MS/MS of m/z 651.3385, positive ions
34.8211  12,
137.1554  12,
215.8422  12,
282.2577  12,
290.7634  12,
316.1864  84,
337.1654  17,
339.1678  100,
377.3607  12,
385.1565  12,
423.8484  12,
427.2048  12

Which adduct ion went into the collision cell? [2M+Na]+. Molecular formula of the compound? C17H22N4O2. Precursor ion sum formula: C34H44N8NaO4+. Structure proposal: COc1ccccc1CCC(=O)N1CCCCC1c1nc[nH]n1. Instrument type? Bruker timsTOF Pro 2. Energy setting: 20 eV. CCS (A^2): 235.9.
